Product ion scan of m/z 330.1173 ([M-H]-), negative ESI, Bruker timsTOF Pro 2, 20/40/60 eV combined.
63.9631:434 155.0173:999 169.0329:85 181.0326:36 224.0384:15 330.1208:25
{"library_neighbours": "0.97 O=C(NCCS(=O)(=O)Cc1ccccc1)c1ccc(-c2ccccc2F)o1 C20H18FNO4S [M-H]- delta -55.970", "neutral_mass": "331.1242", "candidate_formulas": "C18H21NO3S (+1.1 ppm), C19H14FN5 (+3.8 ppm), C9H26N5O2PS2 (-6.0 ppm), C11H26NO6PS (+8.2 ppm); 55 CHNOPSFCl formulas within 10 ppm", "formula": "C18H21NO3S", "fragments": "181.0326 C9H9O2S-, 169.0329 C8H9O2S-, 155.0173 C7H7O2S-, 63.9631 O2S-", "groups": "amide, sulfone, benzene ring", "smiles": "Cc1ccccc1CC(=O)NCCS(=O)(=O)Cc1ccccc1"}
